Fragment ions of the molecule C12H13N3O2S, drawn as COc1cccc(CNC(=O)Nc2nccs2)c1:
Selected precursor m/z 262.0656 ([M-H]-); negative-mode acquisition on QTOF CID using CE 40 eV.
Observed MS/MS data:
30-100%: 99.002
5-30%: 65.013, 71.991
